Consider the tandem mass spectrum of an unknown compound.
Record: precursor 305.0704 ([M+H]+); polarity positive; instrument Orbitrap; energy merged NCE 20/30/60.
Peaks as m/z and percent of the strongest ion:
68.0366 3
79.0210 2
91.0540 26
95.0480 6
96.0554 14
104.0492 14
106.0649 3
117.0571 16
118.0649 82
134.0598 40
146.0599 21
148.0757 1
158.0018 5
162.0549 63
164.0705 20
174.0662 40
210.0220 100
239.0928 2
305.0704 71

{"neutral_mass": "304.0630", "precursor_ion": "C13H13N4O3S+", "fragments": "210.0220 C9H8NO3S+; 134.0598 C8H8NO+; 118.0649 C8H8N+", "diagnostic_ions": "91.0540 = benzyl/tropylium", "formula": "C13H12N4O3S", "rdbe": "10", "groups": "lactam, sulfonamide, benzene ring", "smiles": "O=C1CCc2cc(S(=O)(=O)Nc3cccnn3)ccc2N1"}
